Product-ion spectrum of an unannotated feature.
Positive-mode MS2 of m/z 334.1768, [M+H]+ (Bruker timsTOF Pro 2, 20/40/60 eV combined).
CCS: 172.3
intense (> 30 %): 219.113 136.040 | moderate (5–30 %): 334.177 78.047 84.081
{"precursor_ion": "C17H24N3O4+", "formula": "C17H23N3O4", "rdbe": "8", "groups": "amide; tertiary amine; nitro; benzene ring; piperidine; morpholine", "smiles": "O=C(C1CCCCN1Cc1ccccc1[N+](=O)[O-])N1CCOCC1", "name": "4-{1-[(2-nitrophenyl)methyl]piperidine-2-carbonyl}morpholine"}
